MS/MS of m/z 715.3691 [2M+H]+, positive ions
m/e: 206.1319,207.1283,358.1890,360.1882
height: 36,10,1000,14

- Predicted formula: C18H23N5O3
- What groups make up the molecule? amide, methoxy, pyridine, pyrazole
- Assigned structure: COc1ncccc1C(=O)NC1CCCc2cn(CC(=O)N(C)C)nc21
- MS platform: Bruker timsTOF Pro 2
- CE: 20 eV
- Collision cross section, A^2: 248.6
